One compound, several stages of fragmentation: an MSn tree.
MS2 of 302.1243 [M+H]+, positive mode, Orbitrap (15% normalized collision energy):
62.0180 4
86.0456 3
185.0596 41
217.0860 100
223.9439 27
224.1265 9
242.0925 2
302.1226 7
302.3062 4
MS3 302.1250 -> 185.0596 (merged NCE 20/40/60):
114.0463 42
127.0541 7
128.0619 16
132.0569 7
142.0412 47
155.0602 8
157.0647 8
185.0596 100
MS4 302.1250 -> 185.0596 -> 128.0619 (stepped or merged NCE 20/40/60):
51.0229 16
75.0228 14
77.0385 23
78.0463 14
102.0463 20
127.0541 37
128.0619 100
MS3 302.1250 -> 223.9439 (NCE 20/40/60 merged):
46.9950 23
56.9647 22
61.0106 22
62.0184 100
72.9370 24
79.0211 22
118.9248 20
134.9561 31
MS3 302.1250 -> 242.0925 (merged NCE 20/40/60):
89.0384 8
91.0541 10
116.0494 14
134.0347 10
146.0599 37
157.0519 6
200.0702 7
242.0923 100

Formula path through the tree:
C14H16N5O3+ -(C2H7N5O)-> C12H9O2+ -(C2HO2)-> C10H8+
C14H16N5O3+ -(CH4N2O)-> C13H12N3O2+
FORMULA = C14H15N5O3
SMILES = COC(=O)C1=C(C)Nc2nnnn2C1c1cccc(OC)c1
NAME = methyl 7-(3-methoxyphenyl)-5-methyl-4,7-dihydrotetrazolo[1,5-a]pyrimidine-6-carboxylate
